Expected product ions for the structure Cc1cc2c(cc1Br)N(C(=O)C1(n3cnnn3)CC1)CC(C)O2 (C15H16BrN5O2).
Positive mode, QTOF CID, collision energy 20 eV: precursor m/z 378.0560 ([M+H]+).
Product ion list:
over 30% at m/z 81.045	201.115	242.018	271.131	307.042	309.042	350.051.
5 to 30% at m/z 227.117	229.109	237.987	241.999	282.030	290.016	322.054	333.026.
Collision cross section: 176.1
